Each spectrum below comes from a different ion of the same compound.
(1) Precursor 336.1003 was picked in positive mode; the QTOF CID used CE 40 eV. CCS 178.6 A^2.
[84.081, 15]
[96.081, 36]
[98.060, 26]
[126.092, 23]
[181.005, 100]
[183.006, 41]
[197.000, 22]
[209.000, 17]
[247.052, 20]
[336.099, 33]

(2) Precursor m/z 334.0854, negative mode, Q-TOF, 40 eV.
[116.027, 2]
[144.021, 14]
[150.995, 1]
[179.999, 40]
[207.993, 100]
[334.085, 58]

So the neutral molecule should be 335.0930 from 336.1003 as [M+H]+; 335.0927 from 334.0854 as [M-H]-.
Formula	C17H18ClNO4
Fragments	from the [M+H]+ precursor, 197.000 C9H6ClO3+, 181.005 C9H6ClO2+, 126.092 C7H12NO+, 98.060 C5H8NO+, 96.081 C6H10N+
Smiles	O=c1cc(CN2CCOC3CCCC32)c2cc(Cl)c(O)cc2o1
